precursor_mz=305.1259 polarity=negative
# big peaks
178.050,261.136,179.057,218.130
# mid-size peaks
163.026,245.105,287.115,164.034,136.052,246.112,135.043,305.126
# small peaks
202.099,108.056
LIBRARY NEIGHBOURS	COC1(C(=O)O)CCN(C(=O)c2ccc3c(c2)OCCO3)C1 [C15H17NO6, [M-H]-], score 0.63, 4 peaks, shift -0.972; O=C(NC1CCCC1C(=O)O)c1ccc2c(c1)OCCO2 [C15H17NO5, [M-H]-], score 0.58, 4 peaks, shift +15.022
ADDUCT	[M-H]-
CANDIDATE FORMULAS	C14H18N4O4 (+1.2 ppm), C11H22ClF3N2O2 (+3.2 ppm), C8H20F2N4O6 (-6.3 ppm); 29 CHNOPSFCl formulas within 10 ppm
FORMULA	C14H18N4O4
FRAGMENTS	287.115 C14H15N4O3-; 261.136 C13H17N4O2-; 245.105 C12H13N4O2-; 179.057 C7H7N4O2-; 163.026 C6H3N4O2-
GROUPS	carboxylic acid, imidazole, pyrimidine
SMILES	C1CCCC1(CC(=O)O)Cc1nc2c([nH]1)c(=O)[nH]c(=O)n2C
INSTRUMENT	Bruker timsTOF Pro 2
COLLISION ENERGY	40 eV
CCS	170.1
